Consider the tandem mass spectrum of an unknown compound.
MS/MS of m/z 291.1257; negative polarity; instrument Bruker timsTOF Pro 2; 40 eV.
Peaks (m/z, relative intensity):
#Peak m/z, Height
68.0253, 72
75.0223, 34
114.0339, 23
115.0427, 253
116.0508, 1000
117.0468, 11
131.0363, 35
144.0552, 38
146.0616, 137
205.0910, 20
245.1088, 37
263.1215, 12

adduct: [M-H]-
formula: C17H16N4O
smiles: Cc1ccc(C)c(NC(=O)c2cccc(-n3ccnn3)c2)c1
